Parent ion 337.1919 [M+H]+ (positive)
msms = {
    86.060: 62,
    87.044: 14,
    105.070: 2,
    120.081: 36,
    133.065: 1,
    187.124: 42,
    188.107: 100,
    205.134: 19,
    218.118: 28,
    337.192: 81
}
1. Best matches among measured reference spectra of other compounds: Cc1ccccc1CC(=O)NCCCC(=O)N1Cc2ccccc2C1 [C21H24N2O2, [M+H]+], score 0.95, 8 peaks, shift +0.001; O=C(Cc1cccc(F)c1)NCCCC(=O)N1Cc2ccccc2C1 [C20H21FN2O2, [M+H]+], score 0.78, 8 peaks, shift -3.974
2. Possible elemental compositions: C19H29O3P (-2.4 ppm), C21H24N2O2 (+2.5 ppm), C11H22F2N8O2 (+3.7 ppm), C18H28ClF3 (+4.3 ppm), C11H28N8S2 (-9.6 ppm); 32 CHNOPSFCl formulas within 10 ppm
3. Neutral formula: C21H24N2O2
4. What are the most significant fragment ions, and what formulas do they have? 218.118 C13H16NO2+, 188.107 C12H14NO+, 187.124 C12H15N2+, 120.081 C8H10N+, 86.060 C4H8NO+
5. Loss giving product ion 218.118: C8H9N
6. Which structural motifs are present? amide; benzene ring
7. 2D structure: O=C(CCc1ccccc1)NCCCC(=O)N1Cc2ccccc2C1
8. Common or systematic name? N-[4-(2,3-dihydro-1H-isoindol-2-yl)-4-oxobutyl]-3-phenylpropanamide
9. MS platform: Bruker timsTOF Pro 2
10. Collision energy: 20 eV
11. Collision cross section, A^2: 183.4
